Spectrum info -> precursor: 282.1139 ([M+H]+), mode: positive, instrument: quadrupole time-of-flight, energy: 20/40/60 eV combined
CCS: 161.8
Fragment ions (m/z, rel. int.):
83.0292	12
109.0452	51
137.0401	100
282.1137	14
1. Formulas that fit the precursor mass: C14H16FNO4 (+1.0 ppm), C10H21ClN3O2P (+2.2 ppm), C12H15F4NO2 (+9.7 ppm); 26 CHNOPSFCl formulas within 10 ppm
2. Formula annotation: C14H16FNO4
3. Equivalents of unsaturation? 7
4. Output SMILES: Cc1cc(F)ccc1C(=O)N1CCC(O)(C(=O)O)CC1
